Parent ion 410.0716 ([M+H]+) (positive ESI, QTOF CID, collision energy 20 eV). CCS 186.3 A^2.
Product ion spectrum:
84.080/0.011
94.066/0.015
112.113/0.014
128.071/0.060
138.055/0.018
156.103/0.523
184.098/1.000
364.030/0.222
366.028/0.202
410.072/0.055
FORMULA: C17H20BrN3O4
SMILES: CCOC(=O)N1CCCC(C(=O)N2CC(=O)Nc3cc(Br)ccc32)C1
